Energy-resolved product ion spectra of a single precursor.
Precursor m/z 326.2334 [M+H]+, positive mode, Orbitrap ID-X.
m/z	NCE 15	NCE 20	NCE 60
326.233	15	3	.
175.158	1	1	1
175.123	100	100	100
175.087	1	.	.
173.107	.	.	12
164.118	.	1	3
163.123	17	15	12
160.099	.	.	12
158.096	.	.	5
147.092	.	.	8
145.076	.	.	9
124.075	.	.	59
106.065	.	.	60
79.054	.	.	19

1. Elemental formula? C19H27N5
2. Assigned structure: Cc1ccc(CNc2nccc(C(C)(C)C)n2)c(N2CCCC2)n1
3. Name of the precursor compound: 4-tert-butyl-N-{[6-methyl-2-(pyrrolidin-1-yl)pyridin-3-yl]methyl}pyrimidin-2-amine
